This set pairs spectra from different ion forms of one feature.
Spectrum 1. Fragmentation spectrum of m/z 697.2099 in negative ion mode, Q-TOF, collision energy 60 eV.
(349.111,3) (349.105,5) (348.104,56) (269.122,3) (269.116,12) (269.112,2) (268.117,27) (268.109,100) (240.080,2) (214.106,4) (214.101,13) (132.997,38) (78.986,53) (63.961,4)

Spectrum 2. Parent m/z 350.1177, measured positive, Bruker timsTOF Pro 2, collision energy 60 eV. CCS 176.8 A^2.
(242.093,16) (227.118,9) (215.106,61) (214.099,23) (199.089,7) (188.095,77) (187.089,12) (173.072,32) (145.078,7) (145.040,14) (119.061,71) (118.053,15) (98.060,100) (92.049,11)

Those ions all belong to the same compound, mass 349.1086 from 697.2099 as [2M-H]-; 349.1104 from 350.1177 as [M+H]+.
So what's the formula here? C16H19N3O4S. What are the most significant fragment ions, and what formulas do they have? from the [M+H]+ precursor, 242.093 C13H12N3O2+, 214.099 C12H12N3O+, 173.072 C10H9N2O+, 92.049 C6H6N+. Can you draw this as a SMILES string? CCc1cc(=O)[nH]c(-c2cccc(NC(=O)CCS(C)(=O)=O)c2)n1.
